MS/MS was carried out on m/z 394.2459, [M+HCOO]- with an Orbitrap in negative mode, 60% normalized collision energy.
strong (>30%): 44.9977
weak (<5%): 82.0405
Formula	C18H31N5O2
Precursor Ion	C19H32N5O4-
Groups	amide; tertiary amine; morpholine; pyrazole
Smiles	CC1Nc2ccnn2C(C)C1CCC(=O)NCC(C)N1CCOCC1
